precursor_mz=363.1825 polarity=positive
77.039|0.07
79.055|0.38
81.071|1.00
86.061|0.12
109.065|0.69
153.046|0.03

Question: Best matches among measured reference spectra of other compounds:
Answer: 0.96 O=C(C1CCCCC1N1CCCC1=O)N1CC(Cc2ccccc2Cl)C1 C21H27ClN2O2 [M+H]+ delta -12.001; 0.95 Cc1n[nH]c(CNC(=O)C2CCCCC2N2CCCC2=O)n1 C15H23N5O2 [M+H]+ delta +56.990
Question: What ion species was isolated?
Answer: [M+H]+
Question: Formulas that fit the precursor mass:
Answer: C21H22N4O2 (+2.6 ppm), C15H29F3O4S (+3.8 ppm), C17H28ClFN2O3 (-5.6 ppm), C16H22F4N4O (+6.2 ppm), C10H24F2N6O6 (+7.4 ppm); 65 CHNOPSFCl formulas within 10 ppm
Question: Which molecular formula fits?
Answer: C21H22N4O2
Question: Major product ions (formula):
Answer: 109.065 C7H9O+; 86.061 C4H8NO+; 81.071 C6H9+; 79.055 C6H7+; 77.039 C6H5+
Question: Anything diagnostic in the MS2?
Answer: 77.039 = phenyl
Question: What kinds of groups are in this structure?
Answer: amide, lactam, nitrile, benzene ring, pyridine
Question: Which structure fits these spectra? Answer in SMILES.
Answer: C1CCCC(N2CCCC2=O)C1C(=O)Nc1cc(C#N)c2ccccc2n1
Question: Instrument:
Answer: Bruker timsTOF Pro 2
Question: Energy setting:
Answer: 60 eV
Question: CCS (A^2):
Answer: 188.9
